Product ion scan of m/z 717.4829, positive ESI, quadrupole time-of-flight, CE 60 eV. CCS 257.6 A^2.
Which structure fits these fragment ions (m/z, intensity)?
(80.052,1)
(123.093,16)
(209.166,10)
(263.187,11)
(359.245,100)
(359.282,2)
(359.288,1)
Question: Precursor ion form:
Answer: [2M+H]+
Question: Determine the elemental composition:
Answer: C20H30N4O2
Question: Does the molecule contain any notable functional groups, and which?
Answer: amide; piperazine; pyrrolidine; pyrazole
Question: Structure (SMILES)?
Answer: Cc1n[nH]c(C)c1C(C)C(=O)N1CC2CCC(C1)N2C(=O)C1(C)CCC1
